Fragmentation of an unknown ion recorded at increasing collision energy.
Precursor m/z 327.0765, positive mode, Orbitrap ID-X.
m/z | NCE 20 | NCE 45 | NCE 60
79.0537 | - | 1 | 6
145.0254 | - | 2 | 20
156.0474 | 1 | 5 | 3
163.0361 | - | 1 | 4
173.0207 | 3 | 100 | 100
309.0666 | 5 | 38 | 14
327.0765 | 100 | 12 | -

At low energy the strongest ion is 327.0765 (C15H14F3N2OS+), but at high energy 173.0207 (C8H4F3O+) outgrows it.
Adduct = [M+H]+
Fragments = 309.0666 C15H12F3N2S+; 173.0207 C8H4F3O+; 145.0254 C7H4F3+
Formula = C15H13F3N2OS
Smiles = O=C(Nc1nc2c(s1)CCCC2)c1cccc(C(F)(F)F)c1
